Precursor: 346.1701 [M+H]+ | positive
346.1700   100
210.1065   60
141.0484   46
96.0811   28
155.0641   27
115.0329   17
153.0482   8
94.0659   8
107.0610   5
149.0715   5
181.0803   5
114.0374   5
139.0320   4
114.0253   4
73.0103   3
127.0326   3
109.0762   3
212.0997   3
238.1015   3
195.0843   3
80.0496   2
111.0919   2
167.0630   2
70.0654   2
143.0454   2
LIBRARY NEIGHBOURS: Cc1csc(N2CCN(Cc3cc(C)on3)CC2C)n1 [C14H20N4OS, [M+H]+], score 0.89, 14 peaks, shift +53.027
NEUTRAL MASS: 345.1623
FORMULA: C17H23N5OS
SMILES: Cc1csc(N2CCN(CC(=O)NCc3ccccn3)CC2C)n1
INSTRUMENT: Bruker timsTOF Pro 2
COLLISION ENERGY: stepped 20/40/60 eV
CCS: 174.8
